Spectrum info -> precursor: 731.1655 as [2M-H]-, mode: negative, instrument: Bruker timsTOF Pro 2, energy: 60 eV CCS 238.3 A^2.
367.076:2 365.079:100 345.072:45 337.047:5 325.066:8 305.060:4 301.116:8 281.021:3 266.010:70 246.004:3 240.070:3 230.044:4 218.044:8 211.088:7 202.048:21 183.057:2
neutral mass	366.0861
formula	C14H17F3N2O4S
fragments	266.010 C9H7F3NO3S-, 246.004 C9H6F2NO3S-, 202.048 C9H7F3NO-
smiles	O=C(NCC(F)(F)F)c1cccc(S(=O)(=O)NC2(CO)CCC2)c1
